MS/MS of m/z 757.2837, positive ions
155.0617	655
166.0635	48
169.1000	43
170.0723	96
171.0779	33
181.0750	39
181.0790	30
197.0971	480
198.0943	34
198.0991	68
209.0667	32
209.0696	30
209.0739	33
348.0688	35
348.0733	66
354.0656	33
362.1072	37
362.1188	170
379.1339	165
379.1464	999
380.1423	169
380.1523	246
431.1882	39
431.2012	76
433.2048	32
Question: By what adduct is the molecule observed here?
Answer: [2M+H]+
Question: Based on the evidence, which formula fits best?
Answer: C22H19FN2O3
Question: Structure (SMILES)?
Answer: CC(Oc1ccc(-c2ccccc2)cc1)C(=O)Nc1ccc(F)c(C(N)=O)c1
Question: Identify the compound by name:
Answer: 5-(2-{[1,1'-biphenyl]-4-yloxy}propanamido)-2-fluorobenzamide
Question: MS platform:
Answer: Bruker timsTOF Pro 2
Question: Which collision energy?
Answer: 20/40/60 eV combined
Question: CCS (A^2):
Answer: 266.2
